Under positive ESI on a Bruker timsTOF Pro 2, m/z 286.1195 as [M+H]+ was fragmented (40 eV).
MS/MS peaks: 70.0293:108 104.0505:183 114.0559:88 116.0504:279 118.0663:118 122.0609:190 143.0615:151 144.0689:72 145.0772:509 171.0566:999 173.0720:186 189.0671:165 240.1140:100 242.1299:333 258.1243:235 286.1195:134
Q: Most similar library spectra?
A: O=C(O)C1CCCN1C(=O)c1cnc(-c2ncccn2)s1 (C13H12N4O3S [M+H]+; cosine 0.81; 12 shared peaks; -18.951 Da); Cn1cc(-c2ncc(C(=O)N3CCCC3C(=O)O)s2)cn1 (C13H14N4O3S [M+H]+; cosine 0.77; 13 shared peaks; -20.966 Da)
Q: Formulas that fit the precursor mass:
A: C12H16FN3O4 (-0.9 ppm), C15H15N3O3 (+3.1 ppm), C10H13F2N7O (-9.6 ppm); 28 CHNOPSFCl formulas within 10 ppm
Q: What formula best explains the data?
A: C15H15N3O3
Q: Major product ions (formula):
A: 258.1243 C14H16N3O2+; 242.1299 C14H16N3O+; 173.0720 C10H9N2O+; 171.0566 C10H7N2O+; 145.0772 C9H9N2+
Q: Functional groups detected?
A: carboxylic acid, amide, benzene ring, pyrrolidine, imidazole
Q: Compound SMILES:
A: O=C(O)C1CCCN1C(=O)c1cncn1-c1ccccc1
